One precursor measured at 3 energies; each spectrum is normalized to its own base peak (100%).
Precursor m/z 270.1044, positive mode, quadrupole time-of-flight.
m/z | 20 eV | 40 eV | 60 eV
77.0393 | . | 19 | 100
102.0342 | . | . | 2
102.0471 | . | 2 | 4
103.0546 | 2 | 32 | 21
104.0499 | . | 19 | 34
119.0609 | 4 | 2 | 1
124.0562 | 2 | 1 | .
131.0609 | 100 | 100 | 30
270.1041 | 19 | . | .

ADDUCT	[M+H]+
FRAGMENTS	131.0609 C8H7N2+, 104.0499 C7H6N+
FORMULA	C15H12FN3O
SMILES	O=C(Cn1ncc2ccccc21)Nc1ccc(F)cc1
NAME	N-(4-fluorophenyl)-2-(1H-indazol-1-yl)acetamide
